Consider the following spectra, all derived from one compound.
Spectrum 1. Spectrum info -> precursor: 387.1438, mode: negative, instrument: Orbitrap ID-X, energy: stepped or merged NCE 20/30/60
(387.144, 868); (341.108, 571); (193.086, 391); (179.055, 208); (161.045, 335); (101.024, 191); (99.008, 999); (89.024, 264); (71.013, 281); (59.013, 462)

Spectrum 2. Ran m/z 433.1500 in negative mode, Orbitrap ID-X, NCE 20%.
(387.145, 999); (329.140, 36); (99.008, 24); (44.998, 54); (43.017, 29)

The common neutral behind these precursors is 388.1511 from 387.1438 as [M-H]-, 388.1518 from 433.1500 as [M+HCOO]-.
Empirical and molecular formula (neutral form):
C21H24O7
What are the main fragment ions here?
from the [M+HCOO]- precursor, 387.145 C21H23O7-; 329.140 C19H21O5-; 44.998 CHO2-
What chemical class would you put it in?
Lignans, neolignans and related compounds / Furanoid lignans
Assign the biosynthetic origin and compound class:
Shikimates and Phenylpropanoids > Lignans > Dibenzylbutyrolactone lignans
What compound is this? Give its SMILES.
O(C)c1ccc(CC2COC(=O)C2(O)Cc2ccc(O)c(OC)c2)cc1OC
Proposed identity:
Trachelogenin
